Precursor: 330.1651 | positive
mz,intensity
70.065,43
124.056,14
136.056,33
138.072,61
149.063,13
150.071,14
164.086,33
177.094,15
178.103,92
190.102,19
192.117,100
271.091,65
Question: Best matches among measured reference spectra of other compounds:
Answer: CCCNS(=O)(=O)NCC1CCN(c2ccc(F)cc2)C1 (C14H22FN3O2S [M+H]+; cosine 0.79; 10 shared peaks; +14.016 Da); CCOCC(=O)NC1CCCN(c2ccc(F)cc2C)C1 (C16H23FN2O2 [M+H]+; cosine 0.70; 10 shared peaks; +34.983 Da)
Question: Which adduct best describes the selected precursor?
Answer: [M+H]+
Question: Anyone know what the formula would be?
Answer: C15H24FN3O2S
Question: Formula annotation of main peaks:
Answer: 271.091 C12H16FN2O2S+; 192.117 C7H18N3OS+; 178.103 C11H13FN+; 138.072 C8H9FN+; 70.065 C4H8N+
Question: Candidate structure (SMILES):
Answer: Cc1cc(F)ccc1N1CCCC(NS(=O)(=O)NC(C)C)C1
Question: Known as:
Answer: {[1-(4-fluoro-2-methylphenyl)piperidin-3-yl]sulfamoyl}(propan-2-yl)amine
Question: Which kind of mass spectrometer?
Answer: Bruker timsTOF Pro 2
Question: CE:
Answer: 40 eV
Question: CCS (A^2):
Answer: 179.4
